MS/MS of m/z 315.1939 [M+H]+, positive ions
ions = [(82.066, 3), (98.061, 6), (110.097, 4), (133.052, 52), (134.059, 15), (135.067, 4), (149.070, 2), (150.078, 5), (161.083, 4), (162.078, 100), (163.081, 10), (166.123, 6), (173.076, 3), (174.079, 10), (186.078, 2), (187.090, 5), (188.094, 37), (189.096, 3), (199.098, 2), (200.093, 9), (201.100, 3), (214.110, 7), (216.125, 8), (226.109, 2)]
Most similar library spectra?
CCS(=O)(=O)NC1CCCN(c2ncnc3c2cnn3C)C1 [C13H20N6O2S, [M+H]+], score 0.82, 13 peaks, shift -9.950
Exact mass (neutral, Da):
314.1855
Identify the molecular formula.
C16H22N6O
Peak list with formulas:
216.125 C11H14N5+, 214.110 C11H12N5+, 200.093 C10H10N5+, 188.094 C9H10N5+, 174.079 C8H8N5+, 166.123 C10H16NO+, 162.078 C7H8N5+, 133.052 C6H5N4+
Detected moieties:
amide; piperidine; pyrrolidine; pyrazole; pyrimidine
Structure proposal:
Cn1ncc2c(N3CCC(C(=O)N4CCCC4)CC3)ncnc21
MS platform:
Bruker timsTOF Pro 2
Which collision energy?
60 eV
Collision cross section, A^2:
173.9
